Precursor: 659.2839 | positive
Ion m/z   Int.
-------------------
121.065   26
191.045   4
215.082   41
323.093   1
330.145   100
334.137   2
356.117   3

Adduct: [2M+H]+
Formula: C17H19N3O4
Fragments: 330.145 C17H20N3O4+; 215.082 C12H11N2O2+; 191.045 C9H7N2O3+; 121.065 C8H9O+
Rdbe: 10
Smiles: COc1ccc(Cn2cc(C(=O)N3CCC(C(=O)O)C3)cn2)cc1
Name: 1-{1-[(4-methoxyphenyl)methyl]-1H-pyrazole-4-carbonyl}pyrrolidine-3-carboxylic acid
Instrument: Bruker timsTOF Pro 2
Collision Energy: 40 eV
Ccs: 244.3
